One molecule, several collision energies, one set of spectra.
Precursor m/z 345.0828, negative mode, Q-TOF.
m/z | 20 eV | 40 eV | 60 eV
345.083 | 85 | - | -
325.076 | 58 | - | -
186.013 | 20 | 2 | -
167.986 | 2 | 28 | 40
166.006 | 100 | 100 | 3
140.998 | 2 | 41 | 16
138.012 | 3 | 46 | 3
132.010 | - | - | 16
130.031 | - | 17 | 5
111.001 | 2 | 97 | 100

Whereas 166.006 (C8H5ClNO-) is the most intense fragment under gentle conditions, 111.001 (C6H4Cl-) prevails under harsh ones.
{"adduct": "[M-H]-", "formula": "C15H17ClF2N2O3", "smiles": "O=C(CC1CCCC(=O)N1)Nc1ccc(Cl)cc1OCC(F)F", "name": "N-[4-chloro-2-(2,2-difluoroethoxy)phenyl]-2-(6-oxopiperidin-2-yl)acetamide"}
